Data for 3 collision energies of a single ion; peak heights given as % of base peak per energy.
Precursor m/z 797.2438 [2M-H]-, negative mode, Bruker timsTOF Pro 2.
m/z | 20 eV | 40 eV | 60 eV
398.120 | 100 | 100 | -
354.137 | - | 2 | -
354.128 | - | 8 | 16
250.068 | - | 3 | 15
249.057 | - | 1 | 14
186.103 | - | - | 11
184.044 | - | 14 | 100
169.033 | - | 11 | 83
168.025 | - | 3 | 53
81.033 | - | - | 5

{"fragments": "354.128 C19H20N3O2S-, 186.103 C11H12N3-, 184.044 C8H10NO2S-, 169.033 C8H9O2S-", "formula": "C20H21N3O4S", "smiles": "Cc1cc(S(=O)(=O)Nc2ccn(C(C)c3ccccc3)n2)cc(C(=O)O)c1C", "name": "2,3-dimethyl-5-{[1-(1-phenylethyl)-1H-pyrazol-3-yl]sulfamoyl}benzoic acid"}
